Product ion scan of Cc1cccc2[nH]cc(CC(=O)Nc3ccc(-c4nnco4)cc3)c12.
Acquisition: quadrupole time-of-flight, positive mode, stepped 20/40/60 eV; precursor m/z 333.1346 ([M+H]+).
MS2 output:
low: [90.034 [C6H4N+], 92.050 [C6H6N+], 115.055 [C9H7+], 146.097 [C10H12N+], 172.076 [C11H10NO+]]
mid: [120.045 [C7H6NO+], 143.074 [C10H9N+], 146.024, 162.067 [C8H8N3O+], 188.046 [C9H6N3O2+], 333.136 [C19H17N4O2+]]
high: [144.082 [C10H10N+]]
